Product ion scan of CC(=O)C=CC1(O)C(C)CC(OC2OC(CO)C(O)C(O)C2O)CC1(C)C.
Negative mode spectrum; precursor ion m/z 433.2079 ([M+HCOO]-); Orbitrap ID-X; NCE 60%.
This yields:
Tall (>30%)	44.9978 [CHO2-]
Medium (5-30%)	59.0135 [C2H3O2-]
Short (<5%)	71.0135 [C3H3O2-]
